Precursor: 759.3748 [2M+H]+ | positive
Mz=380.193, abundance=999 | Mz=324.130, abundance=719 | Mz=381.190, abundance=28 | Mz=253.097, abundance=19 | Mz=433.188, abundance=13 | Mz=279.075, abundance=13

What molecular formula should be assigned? C17H25N5O5
Q: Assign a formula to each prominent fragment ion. 380.193 C17H26N5O5+
What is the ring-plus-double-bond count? 8
Can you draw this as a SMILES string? CCNC(=O)NC(=O)Cn1nc2c(cc1=O)CN(C(=O)OC(C)(C)C)CC2
Instrument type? Bruker timsTOF Pro 2
Collision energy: 20 eV
CCS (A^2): 274.6
